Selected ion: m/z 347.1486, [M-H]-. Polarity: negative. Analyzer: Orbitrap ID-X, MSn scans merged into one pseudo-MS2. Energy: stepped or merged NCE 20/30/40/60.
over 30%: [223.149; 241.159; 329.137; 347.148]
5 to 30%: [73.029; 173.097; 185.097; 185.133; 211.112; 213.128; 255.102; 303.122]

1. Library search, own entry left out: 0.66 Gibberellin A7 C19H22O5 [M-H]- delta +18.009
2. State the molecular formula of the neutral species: C19H24O6
3. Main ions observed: 329.137 C19H21O5-, 303.122 C17H19O5-, 255.102 C16H15O3-, 241.159 C17H21O-, 223.149 C17H19-, 211.112 C15H15O-, 185.133 C14H17-, 173.097 C12H13O-
4. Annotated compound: Gibberellin A54
5. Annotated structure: C=C1CC23CC1CCC2C12OC(=O)C(C)(C(O)CC1O)C2C3C(=O)O
6. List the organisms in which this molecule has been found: Gibberella fujikuroi, Fusarium fujikuroi
